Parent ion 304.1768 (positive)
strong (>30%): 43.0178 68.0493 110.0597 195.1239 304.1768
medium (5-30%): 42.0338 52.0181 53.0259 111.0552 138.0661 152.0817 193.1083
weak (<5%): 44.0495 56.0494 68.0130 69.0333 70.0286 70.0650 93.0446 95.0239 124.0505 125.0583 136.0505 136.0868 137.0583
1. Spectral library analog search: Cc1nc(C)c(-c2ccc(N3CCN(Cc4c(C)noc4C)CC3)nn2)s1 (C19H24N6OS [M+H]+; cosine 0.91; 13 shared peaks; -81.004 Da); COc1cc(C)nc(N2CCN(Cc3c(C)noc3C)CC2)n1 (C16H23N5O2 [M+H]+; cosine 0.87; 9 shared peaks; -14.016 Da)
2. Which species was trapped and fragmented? [M+H]+
3. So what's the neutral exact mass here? 303.1695
4. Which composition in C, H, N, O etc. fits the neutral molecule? C15H21N5O2
5. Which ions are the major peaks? 195.1239 C9H15N4O+, 152.0817 C7H10N3O+, 138.0661 C6H8N3O+, 111.0552 C5H7N2O+, 110.0597 C6H8NO+, 68.0493 C4H6N+, 53.0259 C3H3N+, 42.0338 C2H4N+
6. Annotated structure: N1(Cc2c(C)noc2C)CCN(c2cc(OC)ncn2)CC1
7. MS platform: Orbitrap ID-X, MSn scans merged into one pseudo-MS2
8. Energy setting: NCE 20/30/40/60 merged
